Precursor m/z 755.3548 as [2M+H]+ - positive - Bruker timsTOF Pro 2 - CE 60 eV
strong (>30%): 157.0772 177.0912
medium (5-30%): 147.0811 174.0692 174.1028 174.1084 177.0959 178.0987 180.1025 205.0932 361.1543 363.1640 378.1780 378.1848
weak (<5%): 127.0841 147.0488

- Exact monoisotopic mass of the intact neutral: 377.1739
- Which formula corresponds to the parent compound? C22H23N3O3
- Which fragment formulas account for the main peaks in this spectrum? 180.1025 C10H14NO2+, 177.0912 C11H13O2+, 174.1028 C10H12N3+, 157.0772 C10H9N2+, 147.0811 C10H11O+
- What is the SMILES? COc1ccc(OC)c(C2CC2C(=O)NCc2ncc(-c3ccccc3)[nH]2)c1
- What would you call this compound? 2-(2,5-dimethoxyphenyl)-N-[(5-phenyl-1H-imidazol-2-yl)methyl]cyclopropane-1-carboxamide
